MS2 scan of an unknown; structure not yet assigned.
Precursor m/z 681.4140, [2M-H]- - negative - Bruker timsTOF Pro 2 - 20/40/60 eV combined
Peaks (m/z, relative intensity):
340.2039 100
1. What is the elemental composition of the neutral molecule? C20H27N3O2
2. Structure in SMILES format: Cc1cc(C)c(C(=O)NC2CN(Cc3ccccc3)CCC2CO)[nH]1
3. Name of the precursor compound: N-[1-benzyl-4-(hydroxymethyl)piperidin-3-yl]-3,5-dimethyl-1H-pyrrole-2-carboxamide
